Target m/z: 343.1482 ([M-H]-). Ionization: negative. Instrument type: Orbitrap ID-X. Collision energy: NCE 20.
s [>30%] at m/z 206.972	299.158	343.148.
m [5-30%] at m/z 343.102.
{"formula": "C19H24N2O2S", "smiles": "CC1(C)CCCCC1NCc1csc(-c2cccc(C(=O)O)c2)n1"}
